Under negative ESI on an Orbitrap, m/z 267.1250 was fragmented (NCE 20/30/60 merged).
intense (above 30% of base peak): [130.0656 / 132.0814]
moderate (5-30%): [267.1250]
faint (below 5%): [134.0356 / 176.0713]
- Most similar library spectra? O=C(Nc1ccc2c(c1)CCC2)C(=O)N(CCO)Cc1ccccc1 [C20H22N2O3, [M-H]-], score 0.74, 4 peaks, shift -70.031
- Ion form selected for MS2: [M-H]-
- Exact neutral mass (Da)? 268.1324
- Assigned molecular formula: C15H16N4O
- Key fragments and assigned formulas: 132.0814 C9H10N-, 130.0656 C9H8N-
- Key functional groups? urea, benzene ring, pyrimidine
- Write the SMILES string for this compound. Cc1ccc2c(c1)CCN2C(=O)Nc1cnc(C)nc1
